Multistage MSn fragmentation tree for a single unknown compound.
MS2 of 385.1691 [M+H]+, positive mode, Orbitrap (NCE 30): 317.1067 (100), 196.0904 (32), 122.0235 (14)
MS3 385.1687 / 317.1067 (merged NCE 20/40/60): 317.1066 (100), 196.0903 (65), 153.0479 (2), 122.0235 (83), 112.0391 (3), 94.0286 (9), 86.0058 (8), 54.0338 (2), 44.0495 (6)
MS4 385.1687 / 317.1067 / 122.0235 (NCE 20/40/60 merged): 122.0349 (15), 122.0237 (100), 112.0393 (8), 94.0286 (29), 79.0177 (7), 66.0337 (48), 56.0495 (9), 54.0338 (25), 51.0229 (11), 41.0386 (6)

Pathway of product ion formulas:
C20H25N4O2S+, minus C5H8 gives C15H17N4O2S+, minus C9H13N3S gives C6H4NO2+
Formula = C20H24N4O2S
Name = 2-(cyclopentyloxy)-5-[5-(1,3-thiazol-2-yl)-octahydropyrrolo[3,4-c]pyrrole-2-carbonyl]pyridine
Smiles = O=C(c1ccc(OC2CCCC2)nc1)N1CC2CN(c3nccs3)CC2C1
